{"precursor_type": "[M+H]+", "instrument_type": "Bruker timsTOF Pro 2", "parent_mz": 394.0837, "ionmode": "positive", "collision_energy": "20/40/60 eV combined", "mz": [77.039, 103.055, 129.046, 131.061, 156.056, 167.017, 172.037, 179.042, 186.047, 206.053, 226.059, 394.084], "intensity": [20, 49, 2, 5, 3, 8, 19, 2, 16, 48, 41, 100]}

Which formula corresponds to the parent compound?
C18H14F3N3O2S
What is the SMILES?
C=Cc1ccc(S(=O)(=O)Nc2cnn(-c3ccccc3)c2C(F)(F)F)cc1
